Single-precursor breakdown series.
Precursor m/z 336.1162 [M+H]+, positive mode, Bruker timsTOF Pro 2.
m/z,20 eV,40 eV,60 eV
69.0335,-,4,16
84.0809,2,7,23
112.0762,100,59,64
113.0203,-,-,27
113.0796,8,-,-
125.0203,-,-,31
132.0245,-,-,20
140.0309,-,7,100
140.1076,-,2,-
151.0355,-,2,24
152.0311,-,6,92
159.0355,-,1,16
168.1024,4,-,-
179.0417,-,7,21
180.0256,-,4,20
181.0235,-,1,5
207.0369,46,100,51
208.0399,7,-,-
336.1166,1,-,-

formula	C16H15F2N3O3
smiles	O=C(OCCN1CCCC1=O)c1cnn(-c2ccc(F)cc2F)c1
name	2-(2-oxopyrrolidin-1-yl)ethyl 1-(2,4-difluorophenyl)-1H-pyrazole-4-carboxylate
